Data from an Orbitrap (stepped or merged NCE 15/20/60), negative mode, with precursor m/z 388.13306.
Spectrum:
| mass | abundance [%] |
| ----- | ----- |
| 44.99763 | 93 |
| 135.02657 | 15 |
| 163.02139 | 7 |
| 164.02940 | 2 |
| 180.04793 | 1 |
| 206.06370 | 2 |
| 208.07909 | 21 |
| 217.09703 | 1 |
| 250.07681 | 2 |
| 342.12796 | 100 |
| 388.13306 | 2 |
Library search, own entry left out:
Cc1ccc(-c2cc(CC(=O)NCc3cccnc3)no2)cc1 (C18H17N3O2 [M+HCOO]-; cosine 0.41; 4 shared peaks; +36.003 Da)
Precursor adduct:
[M+HCOO]-
Formula:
C18H21N3O2S
Formula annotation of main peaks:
342.12796 C18H20N3O2S-
Which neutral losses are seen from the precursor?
CH2O2 (formic acid from the adduct) to 342.12796
Unsaturation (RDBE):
10
Top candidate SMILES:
CN(C)C(=O)c1cc2c(s1)CCC(C(=O)NCc1ccncc1)C2
Identified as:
N2,N2-DIMETHYL-N5-[(PYRIDIN-4-YL)METHYL]-4,5,6,7-TETRAHYDRO-1-BENZOTHIOPHENE-2,5-DICARBOXAMIDE
